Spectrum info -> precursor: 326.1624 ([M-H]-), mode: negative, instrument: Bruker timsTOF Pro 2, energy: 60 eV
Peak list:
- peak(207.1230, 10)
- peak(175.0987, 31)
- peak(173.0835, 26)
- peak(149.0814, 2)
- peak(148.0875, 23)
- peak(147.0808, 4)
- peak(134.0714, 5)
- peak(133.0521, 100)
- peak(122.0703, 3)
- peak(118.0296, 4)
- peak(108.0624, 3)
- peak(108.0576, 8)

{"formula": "C17H21N5O2", "smiles": "COC1CC(c2nc(C3CC3)n[nH]2)N(C(=O)Cc2cccnc2)C1", "name": "1-[(2S,4R)-2-(3-cyclopropyl-1H-1,2,4-triazol-5-yl)-4-methoxypyrrolidin-1-yl]-2-(pyridin-3-yl)ethan-1-one"}
